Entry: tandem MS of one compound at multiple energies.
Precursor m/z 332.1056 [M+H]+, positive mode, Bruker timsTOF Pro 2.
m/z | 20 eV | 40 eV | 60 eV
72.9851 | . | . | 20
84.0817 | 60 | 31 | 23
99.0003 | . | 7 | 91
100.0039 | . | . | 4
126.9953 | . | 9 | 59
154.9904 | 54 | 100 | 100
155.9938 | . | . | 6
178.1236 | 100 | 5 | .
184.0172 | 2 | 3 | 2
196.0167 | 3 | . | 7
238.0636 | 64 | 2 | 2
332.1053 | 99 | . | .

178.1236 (C11H16NO+) rules the low-energy spectrum, and 154.9904 (C7H4ClO2+) rules the high-energy one.
{"formula": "C18H18ClNO3", "smiles": "O=C(c1cc(Cl)ccc1O)N1CCC(Oc2ccccc2)CC1"}
